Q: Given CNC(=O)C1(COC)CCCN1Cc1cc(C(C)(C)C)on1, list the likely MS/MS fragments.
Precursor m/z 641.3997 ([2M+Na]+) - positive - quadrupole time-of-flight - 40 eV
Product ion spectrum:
strong (>30%): 332.1954
medium (5-30%): 185.1289 114.0921
Ion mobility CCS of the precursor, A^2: 253.5
